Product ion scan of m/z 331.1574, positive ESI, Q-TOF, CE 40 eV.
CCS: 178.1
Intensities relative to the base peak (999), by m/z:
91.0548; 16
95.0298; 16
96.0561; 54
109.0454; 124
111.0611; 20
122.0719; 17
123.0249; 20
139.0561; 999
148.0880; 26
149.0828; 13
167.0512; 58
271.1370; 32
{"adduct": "[M+H]+", "precursor_ion": "C17H20FN4O2+", "fragments": "271.1370 C15H16FN4+, 167.0512 C9H8FO2+, 139.0561 C8H8FO+, 109.0454 C7H6F+, 96.0561 C4H6N3+", "formula": "C17H19FN4O2", "smiles": "COC(=O)C(c1ccc(F)cc1)N1CCN(c2cnccn2)CC1"}
